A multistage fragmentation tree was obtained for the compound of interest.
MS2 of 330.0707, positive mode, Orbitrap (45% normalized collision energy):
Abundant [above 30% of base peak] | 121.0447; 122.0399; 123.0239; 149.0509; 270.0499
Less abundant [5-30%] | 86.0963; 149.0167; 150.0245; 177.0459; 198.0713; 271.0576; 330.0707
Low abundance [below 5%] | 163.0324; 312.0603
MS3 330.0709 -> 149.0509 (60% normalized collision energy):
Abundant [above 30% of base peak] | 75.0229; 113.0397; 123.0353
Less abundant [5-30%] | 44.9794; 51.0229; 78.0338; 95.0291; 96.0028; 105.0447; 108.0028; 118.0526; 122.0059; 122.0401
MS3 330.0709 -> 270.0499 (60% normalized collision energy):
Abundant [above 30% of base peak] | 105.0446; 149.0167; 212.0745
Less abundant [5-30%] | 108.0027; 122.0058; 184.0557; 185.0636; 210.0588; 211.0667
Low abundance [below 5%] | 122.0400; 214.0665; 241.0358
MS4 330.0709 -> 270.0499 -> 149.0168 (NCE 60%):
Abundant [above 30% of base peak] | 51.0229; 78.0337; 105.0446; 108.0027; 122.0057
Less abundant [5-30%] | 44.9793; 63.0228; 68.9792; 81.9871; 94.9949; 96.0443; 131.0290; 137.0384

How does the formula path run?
C16H13FN3O2S+ -(C2H4O2)-> C14H9FN3S+
ADDUCT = [M+H]+
FORMULA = C16H12FN3O2S
SMILES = O=C(O)CSc1nnc(-c2ccc(F)cc2)n1-c1ccccc1
